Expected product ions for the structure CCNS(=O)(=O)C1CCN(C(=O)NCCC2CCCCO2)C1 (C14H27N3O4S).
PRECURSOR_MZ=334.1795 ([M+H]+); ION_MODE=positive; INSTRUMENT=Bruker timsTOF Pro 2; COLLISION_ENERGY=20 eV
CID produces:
+++ [> 30 %]: 334.180 [C14H28N3O4S+]	179.085
++ [5–30 %]: 205.064 [C7H13N2O3S+]	181.082	156.103 [C8H14NO2+]
+ [≤ 5 %]: 289.122 [C12H21N2O4S+]	234.092 [C8H16N3O3S+]	222.090 [C7H16N3O3S+]	111.081 [C7H11O+]
